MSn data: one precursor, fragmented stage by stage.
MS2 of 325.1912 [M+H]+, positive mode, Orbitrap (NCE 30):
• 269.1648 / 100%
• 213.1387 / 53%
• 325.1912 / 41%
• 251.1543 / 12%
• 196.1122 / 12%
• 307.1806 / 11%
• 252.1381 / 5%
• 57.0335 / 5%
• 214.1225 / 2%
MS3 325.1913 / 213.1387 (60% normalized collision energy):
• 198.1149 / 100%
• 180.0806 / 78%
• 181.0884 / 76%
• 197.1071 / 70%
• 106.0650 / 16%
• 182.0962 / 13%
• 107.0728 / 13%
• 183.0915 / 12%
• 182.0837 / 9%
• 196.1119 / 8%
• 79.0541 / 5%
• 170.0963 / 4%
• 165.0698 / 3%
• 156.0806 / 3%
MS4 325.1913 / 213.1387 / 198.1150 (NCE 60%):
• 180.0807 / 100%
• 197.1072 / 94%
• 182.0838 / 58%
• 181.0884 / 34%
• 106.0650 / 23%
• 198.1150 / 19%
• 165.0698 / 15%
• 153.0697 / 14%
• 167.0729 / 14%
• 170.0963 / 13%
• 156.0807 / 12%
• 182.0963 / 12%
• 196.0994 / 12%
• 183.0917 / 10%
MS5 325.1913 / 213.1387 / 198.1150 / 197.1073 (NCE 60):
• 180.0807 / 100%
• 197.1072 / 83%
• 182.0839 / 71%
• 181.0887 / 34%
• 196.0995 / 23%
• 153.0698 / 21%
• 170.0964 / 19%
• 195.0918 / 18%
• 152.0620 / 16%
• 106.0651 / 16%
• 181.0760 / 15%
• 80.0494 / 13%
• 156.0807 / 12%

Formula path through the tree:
C20H25N2O2+, minus C6H8O2 gives C14H17N2+, minus CH3 gives C13H14N2+, minus H gives C13H13N2+
Chemical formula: C20H24N2O2. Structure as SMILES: CCC(=O)Nc1ccc(-c2ccc(NC(=O)CC)c(C)c2)cc1C.
